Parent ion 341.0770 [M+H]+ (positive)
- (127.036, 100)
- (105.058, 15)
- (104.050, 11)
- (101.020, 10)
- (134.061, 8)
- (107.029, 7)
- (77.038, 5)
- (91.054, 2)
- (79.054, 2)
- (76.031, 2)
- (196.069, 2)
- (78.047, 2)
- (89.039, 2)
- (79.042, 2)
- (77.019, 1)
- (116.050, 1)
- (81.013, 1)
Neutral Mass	340.0693
Formula	C15H14F2N2O3S
Fragments	127.036 C7H5F2+; 105.058 C7H7N+; 104.050 C7H6N+
Diagnostic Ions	91.054 = benzyl/tropylium, 77.038 = phenyl
Groups	amide; sulfonamide; benzene ring; aryl fluoride
Smiles	c1(C(N)=O)cccc(CNS(=O)(=O)Cc2c(F)cccc2F)c1
Instrument	Bruker timsTOF Pro 2
Collision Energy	60 eV
Ccs	172.4
